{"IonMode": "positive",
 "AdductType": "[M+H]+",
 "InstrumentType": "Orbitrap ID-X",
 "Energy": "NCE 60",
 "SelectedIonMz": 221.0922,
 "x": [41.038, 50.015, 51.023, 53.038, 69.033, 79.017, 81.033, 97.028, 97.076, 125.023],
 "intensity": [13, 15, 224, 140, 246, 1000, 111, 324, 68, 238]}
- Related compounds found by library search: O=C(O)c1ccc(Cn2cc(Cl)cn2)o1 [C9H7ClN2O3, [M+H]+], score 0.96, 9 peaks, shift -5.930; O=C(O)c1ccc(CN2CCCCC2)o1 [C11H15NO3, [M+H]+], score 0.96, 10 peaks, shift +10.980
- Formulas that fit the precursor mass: C11H12N2O3 (+0.6 ppm), C6H13ClN6O (+4.5 ppm), C8H13FN2O4 (-4.6 ppm); 4 CHNOPSFCl formulas within 5 ppm
- Neutral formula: C11H12N2O3
- Assign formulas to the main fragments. 125.023 C6H5O3+, 97.076 C5H9N2+, 97.028 C5H5O2+, 81.033 C5H5O+, 79.017 C5H3O+, 69.033 C4H5O+, 53.038 C4H5+, 51.023 C4H3+
- DBE: 7
- Compound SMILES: Cc1cc(C)n(Cc2ccc(C(=O)O)o2)n1
